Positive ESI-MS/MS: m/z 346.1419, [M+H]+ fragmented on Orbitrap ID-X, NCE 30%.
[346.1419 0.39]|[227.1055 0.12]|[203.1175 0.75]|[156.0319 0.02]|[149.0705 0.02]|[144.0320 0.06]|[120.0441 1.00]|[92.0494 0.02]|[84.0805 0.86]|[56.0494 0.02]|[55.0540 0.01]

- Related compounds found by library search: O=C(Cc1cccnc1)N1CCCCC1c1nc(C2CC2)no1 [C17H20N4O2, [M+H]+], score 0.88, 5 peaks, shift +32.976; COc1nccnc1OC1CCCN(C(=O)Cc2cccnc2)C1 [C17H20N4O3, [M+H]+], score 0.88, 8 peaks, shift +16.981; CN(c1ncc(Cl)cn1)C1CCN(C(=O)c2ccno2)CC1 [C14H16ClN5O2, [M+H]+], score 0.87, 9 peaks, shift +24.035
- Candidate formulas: C20H18F3NO (+1.7 ppm), C17H20ClN5O (-2.9 ppm), C11H25Cl2N5O3 (+3.4 ppm); 36 CHNOPSFCl formulas within 5 ppm
- From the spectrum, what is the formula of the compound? C17H20ClN5O
- Class-specific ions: 84.0805 = tetrahydropyridinium (piperidine type)
- What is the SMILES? CN(c1ncc(Cl)cn1)C1CCN(C(=O)Cc2cccnc2)CC1
